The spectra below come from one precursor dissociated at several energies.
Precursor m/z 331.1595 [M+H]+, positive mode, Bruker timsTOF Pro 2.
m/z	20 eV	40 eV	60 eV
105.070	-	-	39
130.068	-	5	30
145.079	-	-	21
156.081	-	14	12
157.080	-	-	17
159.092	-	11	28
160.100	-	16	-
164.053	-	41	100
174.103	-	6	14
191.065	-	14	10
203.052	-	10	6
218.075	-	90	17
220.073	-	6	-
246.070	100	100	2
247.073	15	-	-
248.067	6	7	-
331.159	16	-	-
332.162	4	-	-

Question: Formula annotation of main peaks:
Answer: 246.070 C12H12N3OS+; 218.075 C11H12N3S+; 174.103 C10H12N3+; 130.068 C6H12NS+; 105.070 C8H9+
Question: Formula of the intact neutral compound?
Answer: C17H22N4OS
Question: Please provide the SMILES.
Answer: C1CCCCN1C(=O)CSc1nncn1-c1ccc(C)c(C)c1
